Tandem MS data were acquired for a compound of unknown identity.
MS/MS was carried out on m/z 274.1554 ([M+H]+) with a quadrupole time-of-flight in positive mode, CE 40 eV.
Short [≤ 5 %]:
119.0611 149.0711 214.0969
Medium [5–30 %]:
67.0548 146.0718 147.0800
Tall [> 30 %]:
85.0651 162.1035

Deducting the [M+H]+ adduct from the precursor gives 274.1554 - 1.0073 = 273.1481 Da.
Tolerance 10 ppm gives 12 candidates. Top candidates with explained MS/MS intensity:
C15H19N3O2 +1.5 ppm, 100%
C13H24NO3P -4.6 ppm, 87%
C14H24ClNO2 -5.2 ppm, 87%
C8H16FN9O +7.1 ppm, 97%
C15H19N3O2 (+1.5 ppm, RDBE 8) gives the best fit to the product ions.
Fragment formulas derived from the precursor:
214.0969 C12H12N3O+, loss of C3H8O
162.1035 C9H12N3+, loss of C6H8O2
146.0718 C8H8N3+, loss of C7H12O2
119.0611 C7H7N2+, loss of C8H13NO2
85.0651 C5H9O+, loss of C10H11N3O
67.0548 C5H7+, loss of C10H13N3O2
Fragmentation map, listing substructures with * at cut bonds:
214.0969 *CC(*)C(=O)N(C)c1nc2ccccc2n1C
162.1035 *N(C)c1nc2ccccc2n1C
119.0611 *c1nc2ccccc2n1*
85.0651 *C1CCC(C)O1
ID: c1ccc2c(c1)nc(N(C)C(=O)C1CCC(C)O1)n2C  FORMULA: C15H19N3O2
